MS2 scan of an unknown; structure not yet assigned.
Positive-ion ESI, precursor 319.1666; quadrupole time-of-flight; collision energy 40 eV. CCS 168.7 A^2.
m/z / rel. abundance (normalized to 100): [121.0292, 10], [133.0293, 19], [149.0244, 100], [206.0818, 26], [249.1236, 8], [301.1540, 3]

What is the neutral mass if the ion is [M+H]+? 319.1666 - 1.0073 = 318.1593 Da.
There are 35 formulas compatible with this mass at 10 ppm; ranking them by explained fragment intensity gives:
C17H22N2O4 +4.3 ppm, 100%
C8H21F3N8S +9.8 ppm, 98%
C10H22N8O2S +2.1 ppm, 83%
C12H23ClN6O2 +7.0 ppm, 82%
Evidence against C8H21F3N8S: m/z 301.1540 is matched only by C17H21N2O3+ from C17H22N2O4.
Note: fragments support C17H22N2O4 best. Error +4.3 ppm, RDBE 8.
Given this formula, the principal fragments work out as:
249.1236 C13H17N2O3+, loss of C4H6O
206.0818 C11H12NO3+, loss of C6H11NO
149.0244 C8H5O3+, loss of C9H18N2O
133.0293 C8H5O2+, loss of C9H18N2O2
121.0292 C7H5O2+, loss of C10H18N2O2
The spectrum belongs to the C17H22N2O4 compound CC(C)C(=O)N1CCCN(C(=O)c2cccc(C(=O)O)c2)CC1.
